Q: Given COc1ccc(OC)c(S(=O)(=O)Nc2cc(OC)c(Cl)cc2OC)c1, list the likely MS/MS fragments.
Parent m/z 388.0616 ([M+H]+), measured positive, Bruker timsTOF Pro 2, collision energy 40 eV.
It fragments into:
187.041 515
172.017 999 C7H7ClNO2+
138.068 123
123.068 109 C7H9NO+
123.044 66 C7H7O2+
108.045 49
CCS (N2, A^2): 180.8
